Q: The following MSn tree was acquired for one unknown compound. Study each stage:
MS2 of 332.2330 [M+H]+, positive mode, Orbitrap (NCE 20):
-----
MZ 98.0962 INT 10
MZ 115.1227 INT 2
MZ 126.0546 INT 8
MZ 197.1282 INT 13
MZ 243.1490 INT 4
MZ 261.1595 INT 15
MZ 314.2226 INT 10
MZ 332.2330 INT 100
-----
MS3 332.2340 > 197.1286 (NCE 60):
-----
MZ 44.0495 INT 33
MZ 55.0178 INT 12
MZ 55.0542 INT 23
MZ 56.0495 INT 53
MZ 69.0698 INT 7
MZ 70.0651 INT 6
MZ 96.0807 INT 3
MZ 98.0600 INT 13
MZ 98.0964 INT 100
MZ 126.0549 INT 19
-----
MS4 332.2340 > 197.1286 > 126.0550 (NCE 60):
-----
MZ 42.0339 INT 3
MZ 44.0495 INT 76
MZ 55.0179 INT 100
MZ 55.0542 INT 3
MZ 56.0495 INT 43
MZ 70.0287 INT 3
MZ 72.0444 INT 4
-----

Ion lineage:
C19H30N3O2+ -(C9H13N)-> C10H17N2O2+ -(C4H9N)-> C6H8NO2+
Assigned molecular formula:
C19H29N3O2
Give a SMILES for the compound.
CC(C)c1ccc(NC(=O)CCC(=O)NCCN2CCCC2)cc1
Best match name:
N~1~-(4-isopropylphenyl)-N~4~-[2-(1-pyrrolidinyl)ethyl]succinamide
